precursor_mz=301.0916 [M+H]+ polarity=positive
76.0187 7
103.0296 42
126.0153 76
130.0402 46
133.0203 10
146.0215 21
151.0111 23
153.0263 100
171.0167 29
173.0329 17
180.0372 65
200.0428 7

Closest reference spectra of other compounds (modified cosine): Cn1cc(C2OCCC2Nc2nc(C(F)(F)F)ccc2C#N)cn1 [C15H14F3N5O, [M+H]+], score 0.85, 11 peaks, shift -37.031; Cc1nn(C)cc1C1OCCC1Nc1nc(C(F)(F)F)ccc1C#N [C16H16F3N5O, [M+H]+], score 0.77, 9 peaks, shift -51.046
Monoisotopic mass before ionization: 300.0834
Which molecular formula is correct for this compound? C12H11F3N4O2
Deduce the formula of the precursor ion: C12H12F3N4O2+
Canonical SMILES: N#Cc1ccc(C(F)(F)F)nc1N1CC(OCC(N)=O)C1
Instrument: Bruker timsTOF Pro 2
Collision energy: 60 eV
